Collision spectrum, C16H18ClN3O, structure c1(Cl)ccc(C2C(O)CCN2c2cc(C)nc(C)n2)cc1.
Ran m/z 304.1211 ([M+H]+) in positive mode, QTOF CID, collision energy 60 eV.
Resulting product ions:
# m/z, intensidade, atribuição
136.0875, 1000, C7H10N3+
125.0160, 898, C7H6Cl+
108.0691, 587, C6H8N2+
150.1033, 540, C8H12N3+
82.0537, 403, 
107.0611, 190, C6H7N2+
123.0799, 188, 
95.0611, 166, C5H7N2+
